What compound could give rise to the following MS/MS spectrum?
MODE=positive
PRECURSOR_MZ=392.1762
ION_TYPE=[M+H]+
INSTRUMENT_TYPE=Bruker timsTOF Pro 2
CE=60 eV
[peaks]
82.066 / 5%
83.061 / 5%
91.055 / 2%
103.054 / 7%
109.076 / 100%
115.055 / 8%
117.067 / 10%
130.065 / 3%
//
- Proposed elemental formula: C18H25N5O3S
- Structure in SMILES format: CN(C)S(=O)(=O)c1cccc2c1CCN(C(=O)NC(C)c1ccn(C)n1)C2
